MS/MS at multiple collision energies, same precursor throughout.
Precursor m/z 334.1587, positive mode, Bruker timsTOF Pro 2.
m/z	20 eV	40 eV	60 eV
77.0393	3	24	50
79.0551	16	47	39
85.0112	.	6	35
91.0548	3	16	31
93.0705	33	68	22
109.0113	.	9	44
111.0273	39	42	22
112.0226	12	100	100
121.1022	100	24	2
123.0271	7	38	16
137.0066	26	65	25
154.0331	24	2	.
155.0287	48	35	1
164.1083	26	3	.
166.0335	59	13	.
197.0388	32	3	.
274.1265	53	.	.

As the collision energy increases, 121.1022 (C9H13+) gives way to 112.0226 (C5H6NS+) as the dominant ion.
1. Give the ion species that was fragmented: [M+H]+
2. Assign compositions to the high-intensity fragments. 274.1265 C16H20NOS+; 166.0335 C8H8NOS+; 164.1083 C10H14NO+; 155.0287 C6H7N2OS+; 154.0331 C7H8NOS+; 137.0066 C7H5OS+; 123.0271 C7H7S+; 121.1022 C9H13+
3. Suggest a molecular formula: C17H23N3O2S
4. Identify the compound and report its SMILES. NC(=O)NC(CC(=O)N1CC2(CCC2)C1C1CC1)c1cccs1
5. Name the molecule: (3-{1-cyclopropyl-2-azaspiro[3.3]heptan-2-yl}-3-oxo-1-(thiophen-2-yl)propyl)urea
